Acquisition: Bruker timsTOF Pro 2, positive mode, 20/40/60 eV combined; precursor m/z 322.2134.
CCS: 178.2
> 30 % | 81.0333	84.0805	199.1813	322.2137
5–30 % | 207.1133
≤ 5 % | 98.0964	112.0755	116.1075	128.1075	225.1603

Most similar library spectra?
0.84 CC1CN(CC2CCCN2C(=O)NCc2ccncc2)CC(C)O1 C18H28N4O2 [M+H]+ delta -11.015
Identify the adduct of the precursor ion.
[M+H]+
Chemical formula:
C17H27N3O3
Functional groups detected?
tertiary amine; urea; morpholine; pyrrolidine; furan
Structure, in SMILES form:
CC1CN(CC2CCCN2C(=O)NCc2ccco2)CC(C)O1
